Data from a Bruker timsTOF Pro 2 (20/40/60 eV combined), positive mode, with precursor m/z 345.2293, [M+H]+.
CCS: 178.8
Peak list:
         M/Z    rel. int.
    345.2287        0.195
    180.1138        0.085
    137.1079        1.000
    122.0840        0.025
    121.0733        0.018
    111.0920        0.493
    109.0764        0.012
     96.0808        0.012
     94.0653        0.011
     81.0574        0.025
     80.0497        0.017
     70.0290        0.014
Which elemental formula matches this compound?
C19H28N4O2
Candidate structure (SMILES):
C(Oc1cccc(C)c1)C(C)NC(=O)NC(C)c1c(C)nn(C)c1C
Give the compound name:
1-[1-(3-methylphenoxy)propan-2-yl]-3-[1-(1,3,5-trimethyl-1H-pyrazol-4-yl)ethyl]urea
